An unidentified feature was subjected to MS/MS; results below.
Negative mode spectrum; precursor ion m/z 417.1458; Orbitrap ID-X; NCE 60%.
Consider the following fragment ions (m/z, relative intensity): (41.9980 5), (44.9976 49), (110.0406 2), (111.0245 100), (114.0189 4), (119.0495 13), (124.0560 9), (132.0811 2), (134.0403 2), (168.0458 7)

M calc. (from [M+HCOO]-): 417.1458 - 44.9982 = 372.1476 Da
Elemental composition C20H21FN2O4 (-2.5 ppm, RDBE 11), picked from 48 formulas within 5 ppm.
How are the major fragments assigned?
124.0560 C7H7FN-, loss of C14H15NO6
119.0495 C8H7O-, loss of C13H15FN2O5
114.0189 C4H4NO3-, loss of C17H18FNO3
41.9980 CNO-, loss of C20H22FNO5; cyanate
Structural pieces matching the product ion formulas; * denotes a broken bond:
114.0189 *OCC(=O)NCC(*)=O
The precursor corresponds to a C20H21FN2O4 species with structure O=C(COc1ccc(F)cc1)NCC(=O)N1CCOC(c2ccccc2)C1.
